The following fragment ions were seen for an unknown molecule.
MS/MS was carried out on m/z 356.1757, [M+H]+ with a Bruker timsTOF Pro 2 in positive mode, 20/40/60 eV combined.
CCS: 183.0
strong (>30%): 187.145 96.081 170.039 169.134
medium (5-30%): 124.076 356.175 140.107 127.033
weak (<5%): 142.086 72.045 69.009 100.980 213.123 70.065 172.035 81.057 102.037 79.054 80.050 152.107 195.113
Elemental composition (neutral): C15H25N5O3S. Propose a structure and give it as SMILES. CN(C)C(=O)CC1(O)CCCN(C(=O)Nc2nnc(CCC)s2)C1.
